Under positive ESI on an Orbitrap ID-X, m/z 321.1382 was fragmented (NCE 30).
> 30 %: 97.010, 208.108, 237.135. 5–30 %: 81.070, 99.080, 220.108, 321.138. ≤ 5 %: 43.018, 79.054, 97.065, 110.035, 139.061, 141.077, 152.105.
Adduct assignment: [M+H]+. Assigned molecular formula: C15H20N4O2S. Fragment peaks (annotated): 237.135 C11H17N4O2+, 208.108 C10H14N3O2+, 97.010 C5H5S+. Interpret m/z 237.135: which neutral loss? C4H4S. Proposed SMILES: O=C(NCc1cccs1)Nc1cnn(CC2CCCCO2)c1.
